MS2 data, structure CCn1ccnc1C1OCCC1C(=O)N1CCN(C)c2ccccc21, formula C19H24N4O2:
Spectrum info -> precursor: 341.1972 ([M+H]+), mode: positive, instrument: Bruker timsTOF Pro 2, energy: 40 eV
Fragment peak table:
**>30%** 125.0714; 147.0922; 193.0978; 227.1185
**5-30%** 69.0339; 97.0288; 97.0763; 123.0555; 163.0868; 175.0871; 245.1287; 323.1863
CCS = 179.8
